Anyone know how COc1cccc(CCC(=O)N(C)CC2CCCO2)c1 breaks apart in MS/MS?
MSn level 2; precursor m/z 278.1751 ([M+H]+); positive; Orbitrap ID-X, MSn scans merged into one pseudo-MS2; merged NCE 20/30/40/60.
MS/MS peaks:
dominant [>30%]: 116.107 [C6H14NO+] / 278.175 [C16H24NO3+] / 85.065 [C5H9O+] | intermediate [5-30%]: 135.080 [C9H11O+] / 121.065 [C8H9O+] / 70.065 [C4H8N+] / 105.070 [C8H9+] / 44.049 [C2H6N+] / 67.054 [C5H7+] / 98.096 [C6H12N+] / 95.049 [C6H7O+] / 43.018 [C2H3O+] / 79.054 [C6H7+] / 68.049 [C4H6N+] / 91.054 [C7H7+] / 103.054 [C8H7+] / 57.070 [C4H9+] / 42.034 [C2H4N+] | minor [<5%]: 77.038 [C6H5+]
